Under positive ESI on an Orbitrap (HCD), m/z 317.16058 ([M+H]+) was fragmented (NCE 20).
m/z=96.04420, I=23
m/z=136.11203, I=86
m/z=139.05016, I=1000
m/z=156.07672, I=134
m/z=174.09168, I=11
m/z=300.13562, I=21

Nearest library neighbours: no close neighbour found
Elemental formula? C16H20N4O3
Structure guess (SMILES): CCc1ccc(NC(=O)NCc2cn(C)c(=O)[nH]c2=O)cc1C
